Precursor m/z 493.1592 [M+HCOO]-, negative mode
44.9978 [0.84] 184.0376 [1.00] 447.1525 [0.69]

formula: C23H23F3N2O4
precursor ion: C24H24F3N2O6-
fragments: 447.1525 C23H22F3N2O4-; 184.0376 C9H5F3N-
neutral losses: CH2O2 (formic acid from the adduct) to 447.1525
rdbe: 12
name: TG6-10-1
smiles: COc1cc(C=CC(=O)NCCn2c(C(F)(F)F)cc3ccccc32)cc(OC)c1OC
instrument: Orbitrap ID-X
collision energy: stepped or merged NCE 15/20/60
